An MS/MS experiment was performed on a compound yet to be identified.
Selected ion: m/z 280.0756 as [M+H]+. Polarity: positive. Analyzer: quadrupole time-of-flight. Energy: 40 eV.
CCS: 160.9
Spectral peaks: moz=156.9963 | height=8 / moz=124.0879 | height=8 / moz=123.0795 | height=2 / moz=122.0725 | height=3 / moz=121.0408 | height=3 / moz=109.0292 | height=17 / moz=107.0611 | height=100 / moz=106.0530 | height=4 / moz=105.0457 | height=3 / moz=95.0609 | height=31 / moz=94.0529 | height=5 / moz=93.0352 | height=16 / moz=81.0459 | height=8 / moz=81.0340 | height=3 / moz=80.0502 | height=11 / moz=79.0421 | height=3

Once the [M+H]+ adduct is accounted for, M = 280.0756 - 1.0073 = 279.0683 Da.
Taking C12H13N3O3S from the 39 candidates at 10 ppm (+2.0 ppm error, RDBE 8).
The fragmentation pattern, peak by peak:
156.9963 C6H5O3S+, loss of C6H9N3
124.0879 C6H10N3+, loss of C6H4O3S
107.0611 C6H7N2+, loss of C6H7NO3S
106.0530 C6H6N2+, loss of C6H8NO3S
95.0609 C5H7N2+, loss of C7H7NO3S
94.0529 C5H6N2+, loss of C7H8NO3S
93.0352 C6H5O+, loss of C6H9N3O2S
81.0459 C4H5N2+, loss of C8H9NO3S
80.0502 C5H6N+, loss of C7H8N2O3S
Conclusion: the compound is C1(c2cc[nH]n2)CN(S(=O)(=O)c2ccccc2O)C1, formula C12H13N3O3S.
